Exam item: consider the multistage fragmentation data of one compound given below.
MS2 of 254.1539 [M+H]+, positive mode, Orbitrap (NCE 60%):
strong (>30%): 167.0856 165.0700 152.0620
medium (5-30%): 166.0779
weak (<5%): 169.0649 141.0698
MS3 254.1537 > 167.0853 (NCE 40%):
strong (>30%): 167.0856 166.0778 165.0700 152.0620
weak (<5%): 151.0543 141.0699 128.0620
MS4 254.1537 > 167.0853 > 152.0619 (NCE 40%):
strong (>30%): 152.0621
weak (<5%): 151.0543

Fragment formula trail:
C17H20NO+ -(C4H9NO)-> C13H11+ -(CH3)-> C12H8+
Formula	C17H19NO
Smiles	CC1C(O)CN1C(c1ccccc1)c1ccccc1
